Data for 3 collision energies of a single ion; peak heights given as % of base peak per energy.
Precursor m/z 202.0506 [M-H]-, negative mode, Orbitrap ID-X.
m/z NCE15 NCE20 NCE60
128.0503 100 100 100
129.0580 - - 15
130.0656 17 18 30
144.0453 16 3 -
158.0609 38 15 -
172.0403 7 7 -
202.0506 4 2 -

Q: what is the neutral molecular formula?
C11H9NO3
What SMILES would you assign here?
COc1c(C(=O)O)cnc2ccccc12
